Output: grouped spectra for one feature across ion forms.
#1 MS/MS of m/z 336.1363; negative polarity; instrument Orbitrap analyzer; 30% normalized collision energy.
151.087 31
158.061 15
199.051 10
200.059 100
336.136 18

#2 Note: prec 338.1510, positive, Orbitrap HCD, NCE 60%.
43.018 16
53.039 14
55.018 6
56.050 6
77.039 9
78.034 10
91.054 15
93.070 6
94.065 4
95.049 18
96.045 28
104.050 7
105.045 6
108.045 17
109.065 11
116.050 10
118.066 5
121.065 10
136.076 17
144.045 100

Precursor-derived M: 337.1436 from 336.1363 as [M-H]-, 337.1437 from 338.1510 as [M+H]+.
formula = C19H19N3O3
fragments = from the [M-H]- precursor, 200.059 C11H8N2O2-, 199.051 C11H7N2O2-, 158.061 C10H8NO-, 151.087 C8H11N2O-
smiles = CCC(=NNC(=O)c1c(-c2ccccc2)noc1C)c1ccc(C)o1
